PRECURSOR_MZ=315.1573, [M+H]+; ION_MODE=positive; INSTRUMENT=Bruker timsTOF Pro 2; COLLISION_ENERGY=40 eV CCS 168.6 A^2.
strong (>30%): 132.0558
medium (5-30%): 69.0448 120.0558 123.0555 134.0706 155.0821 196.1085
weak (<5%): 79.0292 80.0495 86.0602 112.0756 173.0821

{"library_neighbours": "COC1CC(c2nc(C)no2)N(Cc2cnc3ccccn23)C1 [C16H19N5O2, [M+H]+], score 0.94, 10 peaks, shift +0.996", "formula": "C15H18N6O2", "fragments": "132.0558 C7H6N3+, 120.0558 C6H6N3+, 69.0448 C3H5N2+", "smiles": "COC1CC(c2nc(C)no2)N(Cc2cnc3ncccn23)C1"}
